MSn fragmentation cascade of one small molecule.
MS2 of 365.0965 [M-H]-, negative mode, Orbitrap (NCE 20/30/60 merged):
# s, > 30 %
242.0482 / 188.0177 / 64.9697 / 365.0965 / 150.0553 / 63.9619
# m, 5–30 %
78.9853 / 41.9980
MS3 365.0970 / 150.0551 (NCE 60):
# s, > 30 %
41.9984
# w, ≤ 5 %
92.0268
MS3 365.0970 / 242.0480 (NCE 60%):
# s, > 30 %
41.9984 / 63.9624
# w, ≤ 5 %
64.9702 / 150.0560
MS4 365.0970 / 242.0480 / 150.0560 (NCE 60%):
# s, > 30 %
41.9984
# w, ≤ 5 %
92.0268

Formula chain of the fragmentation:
C17H18FN2O4S-, minus C9H10FNO2S gives C8H8NO2-
C17H18FN2O4S-, minus C7H6FN gives C10H12NO4S-, minus C2H4O2S gives C8H8NO2-
Formula	C17H19FN2O4S
Smiles	COc1cccc(C(=O)NCCS(=O)(=O)NCc2ccc(F)cc2)c1
